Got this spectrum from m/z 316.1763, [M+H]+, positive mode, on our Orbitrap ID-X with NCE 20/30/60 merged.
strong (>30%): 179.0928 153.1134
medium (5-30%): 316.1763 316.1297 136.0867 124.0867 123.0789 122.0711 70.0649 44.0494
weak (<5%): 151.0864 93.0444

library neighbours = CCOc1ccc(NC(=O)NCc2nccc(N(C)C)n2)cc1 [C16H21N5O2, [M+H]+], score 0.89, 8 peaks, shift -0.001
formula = C16H21N5O2
rdbe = 9
smiles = COc1ccc(NC(=O)NCc2nccc(N(C)C)n2)c(C)c1
